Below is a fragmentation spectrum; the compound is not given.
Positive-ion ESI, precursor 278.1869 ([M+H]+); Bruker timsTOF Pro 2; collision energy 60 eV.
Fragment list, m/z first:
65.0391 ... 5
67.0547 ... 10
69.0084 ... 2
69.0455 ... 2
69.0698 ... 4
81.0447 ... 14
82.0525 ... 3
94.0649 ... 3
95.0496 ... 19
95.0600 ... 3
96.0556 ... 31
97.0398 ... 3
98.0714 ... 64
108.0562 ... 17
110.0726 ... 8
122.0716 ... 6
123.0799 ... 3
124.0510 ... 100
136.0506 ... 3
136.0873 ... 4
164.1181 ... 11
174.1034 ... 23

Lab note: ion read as [M+H]+, so M = 278.1869 - 1.0073 = 277.1796 Da.
Within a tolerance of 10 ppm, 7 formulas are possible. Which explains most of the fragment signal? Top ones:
C8H23N9S -0.3 ppm, 81%
C15H23N3O2 +2.2 ppm, 100%
C13H28NO3P -3.8 ppm, 89%
For C15H23N3O2, m/z 82.0525 corresponds to C4H6N2+; C13H28NO3P offers no such fragment.
Most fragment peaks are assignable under C15H23N3O2, so it is kept (+2.2 ppm, RDBE 6).
What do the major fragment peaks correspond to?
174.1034 C10H12N3+, loss of C5H12O2
124.0510 C5H6N3O+, loss of C10H18O
108.0562 C5H6N3+, loss of C10H18O2
98.0714 C4H8N3+, loss of C11H16O2
96.0556 C4H6N3+, loss of C11H18O2
95.0496 C6H7O+, loss of C9H17N3O
81.0447 C4H5N2+, loss of C11H19NO2
Candidate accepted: Cc1cc(NC(=O)C2(O)CCCC2)nn1C(C)C1CC1, C15H23N3O2.
